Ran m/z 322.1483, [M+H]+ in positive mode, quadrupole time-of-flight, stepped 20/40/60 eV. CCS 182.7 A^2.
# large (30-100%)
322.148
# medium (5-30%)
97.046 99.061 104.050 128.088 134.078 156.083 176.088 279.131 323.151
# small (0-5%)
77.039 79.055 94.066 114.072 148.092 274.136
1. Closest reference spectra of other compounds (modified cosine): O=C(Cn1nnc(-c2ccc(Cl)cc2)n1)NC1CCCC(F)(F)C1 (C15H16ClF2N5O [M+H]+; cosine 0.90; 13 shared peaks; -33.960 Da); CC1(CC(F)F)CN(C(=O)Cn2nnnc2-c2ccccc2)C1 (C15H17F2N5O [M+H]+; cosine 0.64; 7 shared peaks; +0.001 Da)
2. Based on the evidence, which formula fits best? C15H17F2N5O
3. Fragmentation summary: 176.088 C8H12F2NO+; 156.083 C8H11FNO+; 148.092 C7H12F2N+; 134.078 C6H10F2N+; 128.088 C7H11FN+; 114.072 C6H9FN+; 99.061 C6H8F+
4. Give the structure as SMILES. O=C(Cn1nnc(-c2ccccc2)n1)NC1CCC(F)(F)CC1
